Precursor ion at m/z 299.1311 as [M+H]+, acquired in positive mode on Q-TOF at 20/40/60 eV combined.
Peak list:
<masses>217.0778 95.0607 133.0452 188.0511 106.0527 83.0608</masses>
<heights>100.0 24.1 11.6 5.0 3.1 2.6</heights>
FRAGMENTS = 217.0778 C12H10FN2O+; 188.0511 C11H7FNO+; 106.0527 C6H6N2+; 95.0607 C5H7N2+
FORMULA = C16H15FN4O
GROUPS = aniline nitrogen; benzene ring; pyridine; pyrazole; aryl fluoride
SMILES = c1cc(F)ccc1Oc1ccc(NCc2cnn(C)c2)nc1
